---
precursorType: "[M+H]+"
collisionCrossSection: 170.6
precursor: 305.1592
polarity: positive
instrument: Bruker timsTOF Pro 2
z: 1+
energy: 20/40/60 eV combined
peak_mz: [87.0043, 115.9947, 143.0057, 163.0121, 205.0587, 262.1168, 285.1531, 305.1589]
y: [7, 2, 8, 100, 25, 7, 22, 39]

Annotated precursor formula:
C13H20F3N4O+
Determine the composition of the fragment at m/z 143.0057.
C5HF2N2O+
What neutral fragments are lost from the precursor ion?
FH (hydrogen fluoride) to 285.1531
What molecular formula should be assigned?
C13H19F3N4O
Structure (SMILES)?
CC(C)n1ncc(C(=O)N2CCCNCC2)c1C(F)(F)F
